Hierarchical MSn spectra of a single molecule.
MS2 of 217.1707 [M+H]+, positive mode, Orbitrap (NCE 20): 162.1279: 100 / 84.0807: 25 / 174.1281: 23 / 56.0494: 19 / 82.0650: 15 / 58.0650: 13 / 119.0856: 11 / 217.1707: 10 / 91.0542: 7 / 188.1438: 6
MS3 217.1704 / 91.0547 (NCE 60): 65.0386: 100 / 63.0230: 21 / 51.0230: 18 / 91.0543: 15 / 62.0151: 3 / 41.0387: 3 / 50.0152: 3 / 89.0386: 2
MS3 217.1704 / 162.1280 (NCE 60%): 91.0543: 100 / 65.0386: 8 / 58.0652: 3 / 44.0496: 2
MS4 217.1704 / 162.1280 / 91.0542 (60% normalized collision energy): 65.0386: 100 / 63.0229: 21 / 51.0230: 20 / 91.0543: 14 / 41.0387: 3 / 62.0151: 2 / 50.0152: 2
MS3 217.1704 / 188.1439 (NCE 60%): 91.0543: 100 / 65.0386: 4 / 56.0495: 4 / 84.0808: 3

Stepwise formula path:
C14H21N2+, minus C7H14N2 gives C7H7+
C14H21N2+, minus C3H5N gives C11H16N+, minus C4H9N gives C7H7+
C14H21N2+, minus CH3N gives C13H18N+
1. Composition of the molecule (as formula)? C14H20N2
2. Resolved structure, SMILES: c1ccc(C2CC2NC2CCNCC2)cc1
3. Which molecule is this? GSK-LSD1
